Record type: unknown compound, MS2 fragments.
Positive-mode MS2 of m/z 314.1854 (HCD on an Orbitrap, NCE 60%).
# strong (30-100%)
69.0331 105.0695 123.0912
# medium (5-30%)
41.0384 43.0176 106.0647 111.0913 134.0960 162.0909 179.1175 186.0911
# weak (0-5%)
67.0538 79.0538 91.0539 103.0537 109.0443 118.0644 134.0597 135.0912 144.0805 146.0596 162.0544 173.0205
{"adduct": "[M+H]+", "formula": "C18H23N3O2", "smiles": "CC(=O)c1ccc(NC(=O)C(C)Cn2nc(C)c(C)c2C)cc1"}
